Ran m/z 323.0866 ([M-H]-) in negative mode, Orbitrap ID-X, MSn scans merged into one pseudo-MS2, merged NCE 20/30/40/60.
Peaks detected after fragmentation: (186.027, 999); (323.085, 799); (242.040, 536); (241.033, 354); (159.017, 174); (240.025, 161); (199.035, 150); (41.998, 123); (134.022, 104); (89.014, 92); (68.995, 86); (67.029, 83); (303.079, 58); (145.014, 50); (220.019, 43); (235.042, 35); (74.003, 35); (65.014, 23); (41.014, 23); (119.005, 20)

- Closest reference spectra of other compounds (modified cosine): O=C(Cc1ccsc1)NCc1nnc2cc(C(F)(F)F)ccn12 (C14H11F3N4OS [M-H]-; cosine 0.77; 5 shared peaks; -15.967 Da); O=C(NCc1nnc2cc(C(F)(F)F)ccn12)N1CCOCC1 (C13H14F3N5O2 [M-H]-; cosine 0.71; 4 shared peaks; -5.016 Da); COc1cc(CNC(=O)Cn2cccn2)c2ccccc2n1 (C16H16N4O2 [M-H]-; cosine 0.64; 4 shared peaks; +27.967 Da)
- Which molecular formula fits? C13H11F3N6O
- Molecular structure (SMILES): O=C(Cn1ccnc1)NCc1nnc2cc(C(F)(F)F)ccn12
